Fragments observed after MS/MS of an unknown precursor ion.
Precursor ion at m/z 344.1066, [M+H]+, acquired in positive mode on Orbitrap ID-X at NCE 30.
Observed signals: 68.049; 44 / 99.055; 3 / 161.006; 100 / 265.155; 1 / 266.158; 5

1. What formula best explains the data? C17H17N3O3S
2. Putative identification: (3R,5R)-1-(1-benzothiophene-3-carbonyl)-5-(5-ethyl-1,3,4-oxadiazol-2-yl)pyrrolidin-3-ol
3. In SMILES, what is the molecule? CCc1nnc(C2CC(O)CN2C(=O)c2csc3ccccc23)o1
